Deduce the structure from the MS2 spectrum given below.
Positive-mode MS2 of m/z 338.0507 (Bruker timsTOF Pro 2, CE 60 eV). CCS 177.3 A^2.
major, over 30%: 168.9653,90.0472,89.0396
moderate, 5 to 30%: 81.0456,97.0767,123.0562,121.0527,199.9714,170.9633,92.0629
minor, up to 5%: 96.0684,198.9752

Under [M+H]+, neutral M equals 338.0507 - 1.0073 = 337.0434 Da.
The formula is C14H16BrN3O2 (+2.5 ppm, RDBE 8).
Proposed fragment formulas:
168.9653 C7H6Br+, loss of C7H11N3O2
97.0767 C5H9N2+, loss of C9H8BrNO2
90.0472 C7H6+, loss of C7H11BrN3O2
89.0396 C7H5+, loss of C7H12BrN3O2
81.0456 C4H5N2+, loss of C10H12BrNO2
Fragment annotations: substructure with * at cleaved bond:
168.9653 *Cc1cc(Br)ccc1*
97.0767 *c1cc(C)nn1C
Identified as c1cc(OC)c(CNC(=O)c2cc(C)nn2C)cc1Br (molecular formula C14H16BrN3O2).
